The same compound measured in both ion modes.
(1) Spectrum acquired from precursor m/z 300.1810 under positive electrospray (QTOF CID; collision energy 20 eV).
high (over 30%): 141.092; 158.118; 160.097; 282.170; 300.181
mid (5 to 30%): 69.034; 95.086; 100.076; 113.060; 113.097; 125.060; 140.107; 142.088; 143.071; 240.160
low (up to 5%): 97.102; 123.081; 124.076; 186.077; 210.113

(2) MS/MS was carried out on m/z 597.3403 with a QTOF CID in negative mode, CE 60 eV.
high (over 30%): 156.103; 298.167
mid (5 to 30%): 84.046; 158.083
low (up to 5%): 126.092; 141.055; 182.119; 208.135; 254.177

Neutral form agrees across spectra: 299.1737 from 300.1810 as [M+H]+; 299.1738 from 597.3403 as [2M-H]-.
FORMULA	C15H25NO5
FRAGMENTS	from the [M+H]+ precursor, 282.170 C15H24NO4+; 160.097 C7H14NO3+; 158.118 C8H16NO2+; 141.092 C8H13O2+; 125.060 C7H9O2+
SMILES	CC(C)C1OCCC1C(=O)NC1(CC(=O)O)CCOCC1
NAME	2-{4-[2-(propan-2-yl)oxolane-3-amido]oxan-4-yl}acetic acid
